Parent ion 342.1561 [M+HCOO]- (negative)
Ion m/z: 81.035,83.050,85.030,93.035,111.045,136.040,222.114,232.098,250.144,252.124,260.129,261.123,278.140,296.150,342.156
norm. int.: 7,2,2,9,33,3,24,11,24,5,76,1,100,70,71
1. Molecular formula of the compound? C15H23NO5
2. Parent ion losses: CH2O2 (formic acid from the adduct) to 296.150
3. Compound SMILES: O=C(NC1CCOC2(CCC2)C1)C1=CC(O)C(O)C(O)C1
4. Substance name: (3R,4S,5R)-3,4,5-trihydroxy-N-{5-oxaspiro[3.5]nonan-8-yl}cyclohex-1-ene-1-carboxamide
5. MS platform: Bruker timsTOF Pro 2
6. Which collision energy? 20/40/60 eV combined
7. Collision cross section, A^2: 182.9
